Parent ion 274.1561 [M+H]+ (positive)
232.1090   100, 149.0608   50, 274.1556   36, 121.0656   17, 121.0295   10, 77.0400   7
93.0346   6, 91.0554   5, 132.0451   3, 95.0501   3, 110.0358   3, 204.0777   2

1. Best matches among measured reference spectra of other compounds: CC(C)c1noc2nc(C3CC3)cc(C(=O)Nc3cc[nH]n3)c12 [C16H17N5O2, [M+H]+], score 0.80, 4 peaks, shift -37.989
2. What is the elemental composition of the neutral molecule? C15H19N3O2
3. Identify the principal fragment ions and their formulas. 232.1090 C12H14N3O2+, 149.0608 C9H9O2+, 121.0656 C8H9O+, 121.0295 C7H5O2+, 93.0346 C6H5O+, 91.0554 C7H7+, 77.0400 C6H5+
4. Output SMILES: CCOc1cccc(C(=O)Nc2cnn(C(C)C)c2)c1
5. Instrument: Bruker timsTOF Pro 2
6. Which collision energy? 20/40/60 eV combined
7. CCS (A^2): 175.1
